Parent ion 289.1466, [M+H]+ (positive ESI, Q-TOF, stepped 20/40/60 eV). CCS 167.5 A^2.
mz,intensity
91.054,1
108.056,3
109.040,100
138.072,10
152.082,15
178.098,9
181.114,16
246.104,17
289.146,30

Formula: C15H17FN4O
Smiles: Cc1cc(C(=O)N2CCN(c3ccccc3F)CC2)[nH]n1
Name: 1-(2-fluorophenyl)-4-(3-methyl-1H-pyrazole-5-carbonyl)piperazine
